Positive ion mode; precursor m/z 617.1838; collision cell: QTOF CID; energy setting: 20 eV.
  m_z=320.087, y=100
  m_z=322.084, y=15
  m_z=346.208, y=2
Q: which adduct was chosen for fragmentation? [2M+Na]+
What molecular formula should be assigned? C13H19N3OS2
